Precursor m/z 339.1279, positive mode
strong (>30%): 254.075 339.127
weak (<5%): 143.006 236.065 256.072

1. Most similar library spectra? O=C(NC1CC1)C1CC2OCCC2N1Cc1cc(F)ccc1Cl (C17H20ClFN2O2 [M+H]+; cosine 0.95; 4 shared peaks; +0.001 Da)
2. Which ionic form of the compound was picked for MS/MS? [M+H]+
3. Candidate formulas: C15H19FN4O2S (-1.9 ppm), C17H20ClFN2O2 (+2.6 ppm), C16H20FN2O3P (+3.2 ppm), C7H15F5N8O2 (-9.4 ppm); 72 CHNOPSFCl formulas within 10 ppm
4. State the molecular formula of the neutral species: C17H20ClFN2O2
5. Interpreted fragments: 254.075 C13H14ClFNO+
6. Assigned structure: O=C(NC1CC1)C1CC2OCCC2N1Cc1cccc(F)c1Cl
7. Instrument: Bruker timsTOF Pro 2
8. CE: 20 eV
9. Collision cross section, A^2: 172.1
